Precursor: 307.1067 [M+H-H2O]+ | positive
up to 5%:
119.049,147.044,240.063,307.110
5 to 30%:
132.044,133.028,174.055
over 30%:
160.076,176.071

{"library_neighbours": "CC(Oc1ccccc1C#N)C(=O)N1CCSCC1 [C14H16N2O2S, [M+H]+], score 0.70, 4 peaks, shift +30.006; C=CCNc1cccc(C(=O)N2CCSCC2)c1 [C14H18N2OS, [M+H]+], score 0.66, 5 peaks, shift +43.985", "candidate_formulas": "C12H25N2O2PS2 (+1.5 ppm), C18H16N2O4 (-3.1 ppm), C11H21N2O7P (+4.2 ppm); 31 CHNOPSFCl formulas within 5 ppm", "formula": "C18H16N2O4", "precursor_ion": "C18H15N2O3+", "fragments": "176.071 C10H10NO2+, 174.055 C10H8NO2+, 160.076 C10H10NO+, 133.028 C8H5O2+, 132.044 C8H6NO+, 119.049 C8H7O+", "smiles": "O=C1c2ccccc2C(O)N1CCN1C(=O)c2ccccc2C1O", "name": "2,2'-ethane-1,2-diylbis(3-hydroxy-2,3-dihydro-1H-isoindol-1-one)", "instrument": "Orbitrap ID-X", "collision_energy": "NCE 30"}
